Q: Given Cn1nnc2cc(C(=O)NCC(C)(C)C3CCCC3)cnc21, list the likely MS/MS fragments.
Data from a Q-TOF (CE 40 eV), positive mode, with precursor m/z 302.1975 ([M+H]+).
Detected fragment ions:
{107.0607, 51}, {133.0399, 44}, {133.0515, 36}, {134.0591, 567}, {162.0544, 41}, {163.0622, 333}, {175.0980, 29}, {176.1062, 78}, {178.0729, 407}, {191.0799, 31}, {192.0883, 27}, {232.1204, 25}, {300.1825, 20}, {302.1980, 999}
